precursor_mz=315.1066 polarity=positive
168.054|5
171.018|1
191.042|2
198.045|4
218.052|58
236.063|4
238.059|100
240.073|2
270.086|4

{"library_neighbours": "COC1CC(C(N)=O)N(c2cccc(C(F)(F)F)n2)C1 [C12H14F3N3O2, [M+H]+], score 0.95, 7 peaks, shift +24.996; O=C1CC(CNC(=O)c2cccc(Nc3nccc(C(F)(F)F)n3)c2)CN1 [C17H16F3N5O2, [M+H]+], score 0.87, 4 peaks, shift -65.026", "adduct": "[M+H]+", "candidate_formulas": "C13H13F3N4O2 (+0.8 ppm), C8H14ClF3N8 (+3.6 ppm), C9H20FN4O3PS (+4.9 ppm), C12H19N4O2PS (+8.6 ppm), C8H20ClN6O3P (-9.5 ppm); 55 CHNOPSFCl formulas within 10 ppm", "formula": "C13H13F3N4O2", "precursor_ion": "C13H14F3N4O2+", "smiles": "FC(F)(F)c1ccc(C#N)c(N2CC(OC)CC2C(N)=O)n1", "instrument": "Bruker timsTOF Pro 2", "collision_energy": "40 eV", "ccs": "242.4"}
